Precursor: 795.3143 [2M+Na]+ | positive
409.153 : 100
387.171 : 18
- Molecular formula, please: C24H22N2O3
- Assign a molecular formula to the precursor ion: C48H44N4NaO6+
- Main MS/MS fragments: 409.153 C24H22N2NaO3+
- Instrument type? Bruker timsTOF Pro 2
- CE: 40 eV
- CCS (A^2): 263.2
